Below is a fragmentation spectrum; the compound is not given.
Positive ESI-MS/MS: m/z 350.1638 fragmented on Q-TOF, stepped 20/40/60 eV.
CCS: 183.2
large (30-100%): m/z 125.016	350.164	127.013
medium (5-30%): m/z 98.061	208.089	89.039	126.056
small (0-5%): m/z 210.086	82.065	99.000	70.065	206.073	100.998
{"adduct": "[M+H]+", "neutral_mass": "349.1557", "precursor_ion": "C18H25ClN3O2+", "fragments": "208.089 C12H15ClN+, 125.016 C7H6Cl+, 98.061 C5H8NO+", "diagnostic_ions": "125.016 = chlorobenzyl; 70.065 = pyrrolinium (proline/pyrrolidine immonium)", "formula": "C18H24ClN3O2", "rdbe": "8", "groups": "amide; lactam; tertiary amine; benzene ring; piperidine; aryl chloride", "name": "N-{1-[(4-chlorophenyl)methyl]piperidin-4-yl}-2-(2-oxopyrrolidin-1-yl)acetamide", "smiles": "N1(CC(=O)NC2CCN(Cc3ccc(Cl)cc3)CC2)CCCC1=O"}
